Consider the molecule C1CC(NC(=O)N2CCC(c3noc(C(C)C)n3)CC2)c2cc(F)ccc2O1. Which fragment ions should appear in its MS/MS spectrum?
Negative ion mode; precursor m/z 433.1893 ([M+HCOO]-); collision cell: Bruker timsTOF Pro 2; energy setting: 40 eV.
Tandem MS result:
BIG PEAKS, over 30%: m/z 86.062 [C4H8NO-],111.026 [C6H4FO-],194.130 [C10H16N3O-],359.152 [C18H20FN4O3-]
MID-SIZE PEAKS, 5 to 30%: m/z 111.057 [C5H7N2O-],166.065
SMALL PEAKS, up to 5%: m/z 112.078 [C6H10NO-],138.036 [C7H5FNO-],387.187 [C20H24FN4O3-]
Collision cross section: 211.8
